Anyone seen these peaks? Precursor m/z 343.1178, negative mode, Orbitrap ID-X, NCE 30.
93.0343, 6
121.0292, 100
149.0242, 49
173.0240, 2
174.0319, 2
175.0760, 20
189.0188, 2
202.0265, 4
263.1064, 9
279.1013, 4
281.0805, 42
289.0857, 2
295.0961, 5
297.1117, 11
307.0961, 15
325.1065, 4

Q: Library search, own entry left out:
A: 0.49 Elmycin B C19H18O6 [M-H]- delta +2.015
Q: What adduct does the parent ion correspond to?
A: [M-H]-
Q: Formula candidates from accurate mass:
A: C13H13FN10O (-2.1 ppm), C19H20O6 (-2.6 ppm), C11H22ClFN4O5 (-3.5 ppm); 37 CHNOPSFCl formulas within 5 ppm
Q: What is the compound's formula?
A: C19H20O6
Q: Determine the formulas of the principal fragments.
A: 281.0805 C17H13O4-; 149.0242 C8H5O3-; 121.0292 C7H5O2-
Q: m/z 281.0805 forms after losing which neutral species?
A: C2H6O2
Q: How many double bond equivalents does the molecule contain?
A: 10
Q: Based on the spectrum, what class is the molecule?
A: Benzenoids / Tetralins
Q: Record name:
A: Elmycin A
Q: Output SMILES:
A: CC1CC(=O)C2=C(C1)CC(O)C1(O)C2C(=O)c2cccc(O)c2C1O
